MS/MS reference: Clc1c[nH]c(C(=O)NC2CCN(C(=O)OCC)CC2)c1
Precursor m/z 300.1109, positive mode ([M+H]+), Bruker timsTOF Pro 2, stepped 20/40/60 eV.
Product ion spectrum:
peak_mz  I(rel)
84.0816  47
99.0556  4
99.9952  14
102.0109  4
112.1125  10
127.0871  100
127.9902  40
128.0711  44
145.0169  4
156.1024  57
173.1290  43
254.0696  17
Ion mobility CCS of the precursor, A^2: 168.9
